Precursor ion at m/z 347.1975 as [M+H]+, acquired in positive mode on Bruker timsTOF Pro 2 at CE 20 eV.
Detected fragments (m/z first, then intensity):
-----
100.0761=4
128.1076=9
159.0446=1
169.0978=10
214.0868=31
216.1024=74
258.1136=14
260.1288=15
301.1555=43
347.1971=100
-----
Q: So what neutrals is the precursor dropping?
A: C2H6O (ethanol) to 301.1555, C4H9NO (morpholine) to 260.1288
Q: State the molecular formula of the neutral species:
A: C19H26N2O4
Q: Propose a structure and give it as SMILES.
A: CCOCc1c(C(=O)NC(C)CN2CCOCC2)oc2ccccc12
Q: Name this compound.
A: 3-(ethoxymethyl)-N-[1-(morpholin-4-yl)propan-2-yl]-1-benzofuran-2-carboxamide
